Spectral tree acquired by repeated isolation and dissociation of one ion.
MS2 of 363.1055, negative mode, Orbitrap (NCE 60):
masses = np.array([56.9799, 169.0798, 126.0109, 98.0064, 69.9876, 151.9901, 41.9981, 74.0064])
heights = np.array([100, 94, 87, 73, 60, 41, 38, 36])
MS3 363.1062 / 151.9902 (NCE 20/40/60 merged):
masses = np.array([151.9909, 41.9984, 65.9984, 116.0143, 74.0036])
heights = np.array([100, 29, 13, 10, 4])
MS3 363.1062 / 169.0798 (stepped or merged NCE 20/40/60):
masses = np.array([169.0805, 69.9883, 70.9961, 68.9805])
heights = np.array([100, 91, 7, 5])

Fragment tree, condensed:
C17H20ClN4OS-, minus C10H17N3S gives C7H3ClNO-
C17H20ClN4OS-, minus C9H7ClN2O gives C8H13N2S-
Fragmented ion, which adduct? [M-H]-. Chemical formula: C17H21ClN4OS. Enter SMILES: Cc1nc(CN2CCCN(C(=O)Nc3cccc(Cl)c3)CC2)cs1.
